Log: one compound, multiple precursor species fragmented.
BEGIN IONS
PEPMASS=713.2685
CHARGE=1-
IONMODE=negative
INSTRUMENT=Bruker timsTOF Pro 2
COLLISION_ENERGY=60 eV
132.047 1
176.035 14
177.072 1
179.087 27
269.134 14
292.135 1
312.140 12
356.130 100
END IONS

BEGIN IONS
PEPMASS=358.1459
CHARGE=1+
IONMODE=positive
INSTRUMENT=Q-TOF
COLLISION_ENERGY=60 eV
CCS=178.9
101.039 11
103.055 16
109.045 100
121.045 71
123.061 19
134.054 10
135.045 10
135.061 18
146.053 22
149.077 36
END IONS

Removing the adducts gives 357.1379 from 713.2685 as [2M-H]-; 357.1386 from 358.1459 as [M+H]+.
FORMULA: C20H20FNO4
FRAGMENTS: from the [M+H]+ precursor, 149.077 C10H10F+; 146.053 C10H7F+; 123.061 C8H8F+; 121.045 C8H6F+; 109.045 C7H6F+
SMILES: O=C(O)c1cccc(CNC(=O)C2(c3ccc(F)cc3)CCOCC2)c1
